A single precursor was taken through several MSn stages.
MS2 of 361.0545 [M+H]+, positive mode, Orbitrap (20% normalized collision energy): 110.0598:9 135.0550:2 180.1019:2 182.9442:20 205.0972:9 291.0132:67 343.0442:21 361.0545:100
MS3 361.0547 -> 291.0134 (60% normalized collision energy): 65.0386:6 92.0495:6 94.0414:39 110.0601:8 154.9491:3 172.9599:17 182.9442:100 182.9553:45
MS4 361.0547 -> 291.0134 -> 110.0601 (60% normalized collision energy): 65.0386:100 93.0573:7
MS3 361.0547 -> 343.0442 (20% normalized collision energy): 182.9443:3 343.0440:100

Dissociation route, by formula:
C17H18BrN2O2+ -(C4H6O)-> C13H12BrN2O+
C17H18BrN2O2+ -(H2O)-> C17H16BrN2O+
{"formula": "C17H17BrN2O2", "class": "Benzene and substituted derivatives / Anilides", "smiles": "CCCC(=O)Nc1cccc(NC(=O)c2ccccc2Br)c1"}
